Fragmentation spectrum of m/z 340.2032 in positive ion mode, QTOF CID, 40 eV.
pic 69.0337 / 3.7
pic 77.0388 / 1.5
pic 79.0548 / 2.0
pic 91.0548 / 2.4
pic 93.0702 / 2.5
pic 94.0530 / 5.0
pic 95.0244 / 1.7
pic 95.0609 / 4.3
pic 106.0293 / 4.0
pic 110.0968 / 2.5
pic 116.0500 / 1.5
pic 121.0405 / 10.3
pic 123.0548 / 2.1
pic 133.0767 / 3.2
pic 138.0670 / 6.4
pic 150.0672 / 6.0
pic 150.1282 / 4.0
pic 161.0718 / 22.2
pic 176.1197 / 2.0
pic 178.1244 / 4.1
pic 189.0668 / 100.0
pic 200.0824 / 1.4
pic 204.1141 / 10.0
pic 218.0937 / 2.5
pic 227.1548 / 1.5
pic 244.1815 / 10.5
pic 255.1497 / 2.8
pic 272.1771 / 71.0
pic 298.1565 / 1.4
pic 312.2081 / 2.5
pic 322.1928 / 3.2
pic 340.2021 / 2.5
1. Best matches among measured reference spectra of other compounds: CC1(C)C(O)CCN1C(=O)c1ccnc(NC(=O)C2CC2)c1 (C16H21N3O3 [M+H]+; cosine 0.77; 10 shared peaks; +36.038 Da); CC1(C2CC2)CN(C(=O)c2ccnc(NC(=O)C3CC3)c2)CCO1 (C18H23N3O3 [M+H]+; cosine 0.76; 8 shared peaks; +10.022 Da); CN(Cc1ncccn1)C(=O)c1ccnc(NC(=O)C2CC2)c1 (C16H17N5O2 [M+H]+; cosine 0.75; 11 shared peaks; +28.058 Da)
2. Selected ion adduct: [M+H]+
3. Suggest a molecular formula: C20H25N3O2
4. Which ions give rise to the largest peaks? 272.1771 C16H22N3O+; 244.1815 C15H22N3+; 204.1141 C11H14N3O+; 189.0668 C10H9N2O2+; 161.0718 C9H9N2O+; 150.0672 C7H8N3O+; 121.0405 C6H5N2O+; 94.0530 C5H6N2+
5. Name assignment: rac-N-{4-[(2R,4S)-2,4-dicyclopropylpyrrolidine-1-carbonyl]pyridin-2-yl}cyclopropanecarboxamide
6. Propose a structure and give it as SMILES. O=C(Nc1cc(C(=O)N2CC(C3CC3)CC2C2CC2)ccn1)C1CC1
